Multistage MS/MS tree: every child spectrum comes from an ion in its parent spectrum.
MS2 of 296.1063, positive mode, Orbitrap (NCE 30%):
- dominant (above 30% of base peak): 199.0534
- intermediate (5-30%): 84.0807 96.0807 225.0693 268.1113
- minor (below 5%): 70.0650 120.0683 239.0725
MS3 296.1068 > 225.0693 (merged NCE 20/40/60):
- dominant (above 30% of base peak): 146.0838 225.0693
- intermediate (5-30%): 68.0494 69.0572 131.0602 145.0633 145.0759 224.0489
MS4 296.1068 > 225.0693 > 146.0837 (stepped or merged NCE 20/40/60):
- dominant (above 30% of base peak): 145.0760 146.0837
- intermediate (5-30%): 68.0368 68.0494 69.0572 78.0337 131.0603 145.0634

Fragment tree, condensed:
C13H18N3O3S+ -(C3H5NO)-> C10H13N2O2S+ -(CH3O2S)-> C9H10N2+
1. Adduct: [M+H]+
2. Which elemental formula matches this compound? C13H17N3O3S
3. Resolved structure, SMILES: c1cc(N2CCN(C3CC3)C(=O)C2)ncc1S(C)(=O)=O
